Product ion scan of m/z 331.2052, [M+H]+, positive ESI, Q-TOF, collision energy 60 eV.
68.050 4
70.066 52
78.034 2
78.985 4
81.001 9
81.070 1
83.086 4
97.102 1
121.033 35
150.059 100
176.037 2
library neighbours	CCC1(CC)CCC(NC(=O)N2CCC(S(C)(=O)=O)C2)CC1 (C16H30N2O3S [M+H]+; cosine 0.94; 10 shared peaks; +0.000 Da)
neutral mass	330.1977
candidate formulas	C16H30N2O3S (+0.6 ppm), C11H25F3N6O2 (-3.6 ppm), C17H31O4P (+5.8 ppm); 22 CHNOPSFCl formulas within 10 ppm
formula	C16H30N2O3S
fragments	150.059 C5H12NO2S+, 121.033 C4H9O2S+, 81.001 CH5O2S+, 78.985 CH3O2S+, 70.066 C4H8N+
smiles	CC(C)C1CCC(CNC(=O)N2CCC(S(C)(=O)=O)C2)CC1
